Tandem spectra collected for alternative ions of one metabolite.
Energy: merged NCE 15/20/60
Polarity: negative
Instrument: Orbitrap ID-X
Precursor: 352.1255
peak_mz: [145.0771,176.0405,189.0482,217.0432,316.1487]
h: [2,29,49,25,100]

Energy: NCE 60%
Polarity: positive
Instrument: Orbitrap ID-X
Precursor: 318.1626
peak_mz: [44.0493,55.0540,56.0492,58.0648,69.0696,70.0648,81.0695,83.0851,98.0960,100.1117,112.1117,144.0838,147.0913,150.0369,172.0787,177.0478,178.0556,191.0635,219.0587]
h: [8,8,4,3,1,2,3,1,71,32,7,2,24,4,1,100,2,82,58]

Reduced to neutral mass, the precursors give 317.1561 from 352.1255 as [M+Cl]-, 317.1553 from 318.1626 as [M+H]+.
Question: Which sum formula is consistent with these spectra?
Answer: C17H23N3OS
Question: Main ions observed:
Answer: from the [M+H]+ precursor, 219.0587 C11H11N2OS+, 191.0635 C10H11N2S+, 177.0478 C9H9N2S+, 100.1117 C6H14N+, 98.0960 C6H12N+
Question: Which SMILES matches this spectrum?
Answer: Cc1cc2nc(SCC(=O)N3CCCCCC3)[nH]c2cc1C
